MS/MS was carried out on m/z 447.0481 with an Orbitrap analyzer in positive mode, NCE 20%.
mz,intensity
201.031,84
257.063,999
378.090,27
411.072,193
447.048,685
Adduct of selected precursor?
[M+H]+
Empirical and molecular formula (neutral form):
C22H19ClO4S2
Compound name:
Benzobicyclon
Canonical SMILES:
CS(=O)(=O)c1ccc(C(=O)C2=C(Sc3ccccc3)C3CCC(C3)C2=O)c(Cl)c1
